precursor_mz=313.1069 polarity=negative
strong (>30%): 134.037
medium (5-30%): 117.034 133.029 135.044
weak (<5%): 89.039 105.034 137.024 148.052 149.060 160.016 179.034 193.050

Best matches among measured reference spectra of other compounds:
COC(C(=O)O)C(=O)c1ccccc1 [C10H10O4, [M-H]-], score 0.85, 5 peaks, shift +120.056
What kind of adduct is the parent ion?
[M-H]-
Formula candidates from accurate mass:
C19H19FOS (+0.4 ppm), C12H23ClO7 (+3.0 ppm), C18H18O5 (-4.0 ppm), C14H14N6O3 (+4.6 ppm); 26 CHNOPSFCl formulas within 5 ppm
MolecularFormula:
C18H18O5
State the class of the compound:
Cinnamic acids and derivatives
Annotated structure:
c1(CCOC(=O)C=Cc2ccc(O)c(OC)c2)ccc(O)cc1
Chemical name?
p-Hydroxyphenethyl trans-ferulate
Instrument:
Orbitrap ID-X
Energy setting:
NCE 60
